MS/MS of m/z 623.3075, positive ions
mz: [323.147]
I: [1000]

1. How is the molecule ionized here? [2M+Na]+
2. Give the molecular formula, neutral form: C16H20N4O2
3. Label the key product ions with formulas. 323.147 C16H20N4NaO2+
4. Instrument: Bruker timsTOF Pro 2
5. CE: 60 eV
6. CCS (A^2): 247.9
